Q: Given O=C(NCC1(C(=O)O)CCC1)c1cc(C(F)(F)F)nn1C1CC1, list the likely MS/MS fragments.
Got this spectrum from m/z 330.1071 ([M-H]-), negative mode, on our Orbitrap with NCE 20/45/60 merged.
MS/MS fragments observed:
Big peaks: 330.1072 [C14H15F3N3O3-], 41.9981 [CNO-], 135.0170 [C4H2F3N2-] | Mid-size peaks: 218.0543 [C8H7F3N3O-] | Small peaks: 154.0506 [C7H8NO3-]
